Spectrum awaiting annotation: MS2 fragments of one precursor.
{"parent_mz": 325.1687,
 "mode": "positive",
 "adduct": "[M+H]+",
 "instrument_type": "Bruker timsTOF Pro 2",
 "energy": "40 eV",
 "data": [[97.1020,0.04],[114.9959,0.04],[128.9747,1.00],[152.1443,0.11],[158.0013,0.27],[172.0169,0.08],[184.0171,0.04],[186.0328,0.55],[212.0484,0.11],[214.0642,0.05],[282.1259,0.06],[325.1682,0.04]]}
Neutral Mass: 324.1605
Formula: C17H25ClN2O2
Groups: amide; tertiary amine; furan; aryl chloride
Smiles: O=C(c1ccc(Cl)o1)N1CCCN(CC2CCCCC2)CC1
